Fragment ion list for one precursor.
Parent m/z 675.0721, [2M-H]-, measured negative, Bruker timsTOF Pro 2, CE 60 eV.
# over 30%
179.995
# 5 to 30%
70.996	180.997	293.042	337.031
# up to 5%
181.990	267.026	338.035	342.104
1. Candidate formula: C14H14N2O4S2
2. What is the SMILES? C1C(C(=O)O)OCCN1C(=O)c1sc(-c2cccs2)nc1C
3. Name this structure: 4-[4-methyl-2-(thiophen-2-yl)-1,3-thiazole-5-carbonyl]morpholine-2-carboxylic acid
